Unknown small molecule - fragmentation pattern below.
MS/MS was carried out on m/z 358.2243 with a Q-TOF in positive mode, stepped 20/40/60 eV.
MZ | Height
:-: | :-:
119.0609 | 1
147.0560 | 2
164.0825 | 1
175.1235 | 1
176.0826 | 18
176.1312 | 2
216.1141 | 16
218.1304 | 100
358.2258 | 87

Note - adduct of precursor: [M+H]+
What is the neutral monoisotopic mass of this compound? 357.2165
Annotated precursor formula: C19H28N5O2+
Major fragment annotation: 218.1304 C12H16N3O+, 216.1141 C12H14N3O+, 176.0826 C9H10N3O+
Peak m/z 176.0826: C9H10N3O+
Product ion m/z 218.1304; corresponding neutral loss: C7H12N2O
Proposed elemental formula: C19H27N5O2
Q: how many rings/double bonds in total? 9
Annotated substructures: lactam, urea, pyridine, pyrrolidine
Which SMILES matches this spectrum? c1c(CNC(=O)N2CCC3(CNC(=O)C3)C2)cc(N2CCCC2)nc1C
